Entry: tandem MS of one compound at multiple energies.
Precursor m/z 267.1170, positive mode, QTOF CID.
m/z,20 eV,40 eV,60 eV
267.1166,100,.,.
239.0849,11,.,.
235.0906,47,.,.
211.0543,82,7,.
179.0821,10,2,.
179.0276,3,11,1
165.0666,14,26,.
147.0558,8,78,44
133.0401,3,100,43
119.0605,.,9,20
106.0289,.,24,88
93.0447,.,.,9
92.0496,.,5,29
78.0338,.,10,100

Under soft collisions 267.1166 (C13H19N2O2S+) leads; under hard collisions 78.0338 (C5H4N+) leads.
Q: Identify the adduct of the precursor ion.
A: [M+H]+
Q: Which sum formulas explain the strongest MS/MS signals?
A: 239.0849 C11H15N2O2S+; 235.0906 C12H15N2OS+; 211.0543 C9H11N2O2S+; 179.0276 C8H7N2OS+; 165.0666 C8H9N2O2+; 147.0558 C8H7N2O+; 133.0401 C7H5N2O+; 119.0605 C7H7N2+
Q: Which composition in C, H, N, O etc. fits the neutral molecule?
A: C13H18N2O2S
Q: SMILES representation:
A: O(C)C(=O)c1cccnc1N1CCSC(CC)C1
